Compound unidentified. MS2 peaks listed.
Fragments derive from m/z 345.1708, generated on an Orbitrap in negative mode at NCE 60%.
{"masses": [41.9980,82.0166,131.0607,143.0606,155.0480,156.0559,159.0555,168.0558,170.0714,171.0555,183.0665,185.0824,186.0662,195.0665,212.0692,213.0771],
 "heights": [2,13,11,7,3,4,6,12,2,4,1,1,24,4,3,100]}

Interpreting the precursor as [M-H]- gives M = 345.1708 + 1.0073, i.e. 346.1781 Da.
A 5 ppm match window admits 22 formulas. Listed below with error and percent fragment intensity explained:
C17H27FO6 -3.1 ppm, 55%
C21H22N4O -3.7 ppm, 100%
C13H24ClFN8 -4.5 ppm, 76%
The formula C21H22N4O best accounts for the observed fragments, at -3.7 ppm and RDBE 13.
Fragments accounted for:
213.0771 C11H9N4O-, loss of C10H12
195.0665 C11H7N4-, loss of C10H14O
186.0662 C10H8N3O-, loss of C11H13N
168.0558 C10H6N3-, loss of C11H15NO
159.0555 C9H7N2O-, loss of C12H14N2
143.0606 C9H7N2-, loss of C12H14N2O
131.0607 C8H7N2-, loss of C13H14N2O
Interpreted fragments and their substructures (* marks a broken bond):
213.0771 *N1CC(O)=C(c2nc3ccccc3[nH]2)C1=N
195.0665 *C1=C(c2nc3ccccc3[nH]2)C(=N)N(*)C1
186.0662 *C(=N)C(=C(*)O)c1nc2ccccc2[nH]1
159.0555 *C(O)=C(*)c1nc2ccccc2[nH]1
Spectrum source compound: CC(CCc1ccccc1)N1CC(O)=C(c2nc3ccccc3[nH]2)C1=N, C21H22N4O.
